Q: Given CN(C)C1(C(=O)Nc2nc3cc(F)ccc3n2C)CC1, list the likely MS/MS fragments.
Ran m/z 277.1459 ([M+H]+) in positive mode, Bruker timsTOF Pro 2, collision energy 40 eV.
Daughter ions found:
# abundant, 30-100%
84.0808
# less abundant, 5-30%
86.0965, 112.0758, 166.0780, 192.0572, 204.0934
# low abundance, 0-5%
68.0494, 71.0732, 82.0645, 176.0630, 189.0696, 232.0888
